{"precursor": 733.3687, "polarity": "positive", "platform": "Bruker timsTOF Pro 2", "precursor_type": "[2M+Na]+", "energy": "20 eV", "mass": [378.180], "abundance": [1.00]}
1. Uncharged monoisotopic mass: 355.1896
2. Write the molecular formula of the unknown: C20H25N3O3
3. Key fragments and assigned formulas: 378.180 C20H25N3NaO3+
